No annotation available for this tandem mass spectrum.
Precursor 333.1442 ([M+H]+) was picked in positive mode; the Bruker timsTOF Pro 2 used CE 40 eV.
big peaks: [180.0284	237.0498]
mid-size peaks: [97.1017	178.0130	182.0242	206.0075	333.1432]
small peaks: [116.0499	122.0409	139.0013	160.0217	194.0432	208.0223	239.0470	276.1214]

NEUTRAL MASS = 332.1359
FRAGMENTS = 97.1017 C7H13+
FORMULA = C18H21FN2OS
RDBE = 9
SMILES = c1(-c2ccccc2F)ncc(C(=O)N(C)C2CCCCCC2)s1
NAME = N-cycloheptyl-2-(2-fluorophenyl)-N-methyl-1,3-thiazole-5-carboxamide
